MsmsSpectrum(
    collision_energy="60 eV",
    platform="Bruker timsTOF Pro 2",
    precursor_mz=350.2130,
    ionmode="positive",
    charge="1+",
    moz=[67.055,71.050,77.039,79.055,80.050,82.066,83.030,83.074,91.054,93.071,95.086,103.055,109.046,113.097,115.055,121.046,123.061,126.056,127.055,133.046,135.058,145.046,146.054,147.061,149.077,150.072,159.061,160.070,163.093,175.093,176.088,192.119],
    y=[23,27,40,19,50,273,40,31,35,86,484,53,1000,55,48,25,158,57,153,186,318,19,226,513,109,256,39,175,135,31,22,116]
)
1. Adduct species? [M+H]+
2. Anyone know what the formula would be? C20H28FNO3
3. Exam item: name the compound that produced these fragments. 1-(2-ethyloxane-3-carbonyl)-4-[(3-fluorophenyl)methyl]piperidin-4-ol
4. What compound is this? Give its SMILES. CCC1OCCCC1C(=O)N1CCC(O)(Cc2cccc(F)c2)CC1
